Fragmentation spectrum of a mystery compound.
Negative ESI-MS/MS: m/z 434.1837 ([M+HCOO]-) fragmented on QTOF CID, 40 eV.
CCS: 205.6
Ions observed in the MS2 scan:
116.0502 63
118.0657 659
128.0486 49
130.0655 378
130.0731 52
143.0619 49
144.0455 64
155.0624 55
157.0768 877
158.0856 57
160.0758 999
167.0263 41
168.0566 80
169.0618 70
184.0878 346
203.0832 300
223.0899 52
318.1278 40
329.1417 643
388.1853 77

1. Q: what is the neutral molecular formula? C22H23N5O2
2. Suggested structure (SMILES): CC(=O)NCc1ccc(CNC(=O)N2Cc3cnn(-c4ccccc4)c3C2)cc1
